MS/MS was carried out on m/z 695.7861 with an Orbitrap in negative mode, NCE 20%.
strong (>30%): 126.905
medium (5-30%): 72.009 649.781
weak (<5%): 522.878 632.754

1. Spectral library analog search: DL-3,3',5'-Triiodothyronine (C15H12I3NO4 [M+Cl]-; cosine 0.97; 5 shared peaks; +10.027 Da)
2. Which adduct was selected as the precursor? [M+HCOO]-
3. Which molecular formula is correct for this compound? C15H12I3NO4
4. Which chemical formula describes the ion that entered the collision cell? C16H13I3NO6-
5. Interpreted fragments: 649.781 C15H11I3NO4-; 126.905 I-; 72.009 C2H2NO2-
6. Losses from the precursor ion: CH2O2 (formic acid from the adduct) to 649.781
7. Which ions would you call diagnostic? 126.905 = iodide
8. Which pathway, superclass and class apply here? Amino acids and Peptides / Small peptides / Aminoacids
9. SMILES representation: O(c1ccc(O)c(I)c1)c1c(I)cc(CC(N)C(=O)O)cc1I
10. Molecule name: liothyronine
11. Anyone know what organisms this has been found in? Homo sapiens
